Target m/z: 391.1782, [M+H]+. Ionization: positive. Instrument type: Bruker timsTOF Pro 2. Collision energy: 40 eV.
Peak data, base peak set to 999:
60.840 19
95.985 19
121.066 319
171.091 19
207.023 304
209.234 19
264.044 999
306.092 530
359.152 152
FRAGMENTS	359.152 C18H23N4O2S+, 306.092 C14H16N3O3S+, 264.044 C11H10N3O3S+, 207.023 C9H7N2O2S+
FORMULA	C19H26N4O3S
RDBE	9
SMILES	CC(CNC(=O)c1nccc2c(S(N)(=O)=O)cccc12)CN1CCCCC1
